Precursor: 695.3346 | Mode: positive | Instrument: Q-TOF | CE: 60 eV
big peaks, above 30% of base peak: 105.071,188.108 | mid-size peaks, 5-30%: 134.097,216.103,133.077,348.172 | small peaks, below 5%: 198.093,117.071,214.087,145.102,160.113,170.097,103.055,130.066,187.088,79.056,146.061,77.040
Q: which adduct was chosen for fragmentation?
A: [2M+H]+
Q: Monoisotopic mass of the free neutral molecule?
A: 347.1634
Q: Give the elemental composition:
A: C21H21N3O2
Q: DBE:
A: 13
Q: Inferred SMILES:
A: Cc1ccc(-c2noc(C3CC(=O)N(CCc4ccccc4)C3)n2)cc1
